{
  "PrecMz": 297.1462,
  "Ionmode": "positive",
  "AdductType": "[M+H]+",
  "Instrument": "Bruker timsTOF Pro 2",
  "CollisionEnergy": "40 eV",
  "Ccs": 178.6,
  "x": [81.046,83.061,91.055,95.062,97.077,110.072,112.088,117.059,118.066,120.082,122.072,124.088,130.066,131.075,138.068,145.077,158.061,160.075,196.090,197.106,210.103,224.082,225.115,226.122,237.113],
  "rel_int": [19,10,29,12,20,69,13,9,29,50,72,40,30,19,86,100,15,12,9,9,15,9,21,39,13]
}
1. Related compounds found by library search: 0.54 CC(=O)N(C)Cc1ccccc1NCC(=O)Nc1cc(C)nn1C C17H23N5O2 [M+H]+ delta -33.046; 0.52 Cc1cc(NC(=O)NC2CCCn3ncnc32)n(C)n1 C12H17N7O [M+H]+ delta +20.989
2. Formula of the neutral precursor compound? C15H16N6O
3. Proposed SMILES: Cc1cccc(-n2cc(C(=O)Nc3cc(C)nn3C)nn2)c1
